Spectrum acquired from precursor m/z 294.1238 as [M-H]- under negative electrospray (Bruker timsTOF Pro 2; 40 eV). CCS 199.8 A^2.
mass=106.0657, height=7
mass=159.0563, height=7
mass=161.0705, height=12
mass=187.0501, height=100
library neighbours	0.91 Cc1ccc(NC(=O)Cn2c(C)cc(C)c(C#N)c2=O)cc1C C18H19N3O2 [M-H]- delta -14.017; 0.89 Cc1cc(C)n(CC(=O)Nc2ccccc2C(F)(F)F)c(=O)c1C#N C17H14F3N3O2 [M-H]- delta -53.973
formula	C17H17N3O2
fragments	187.0501 C10H7N2O2-; 161.0705 C9H9N2O-; 159.0563 C9H7N2O-; 106.0657 C7H8N-
smiles	CC(C(=O)Nc1ccc2c(c1)NC(=O)CC2)c1cccnc1
name	N-(2-oxo-1,2,3,4-tetrahydroquinolin-7-yl)-2-(pyridin-3-yl)propanamide
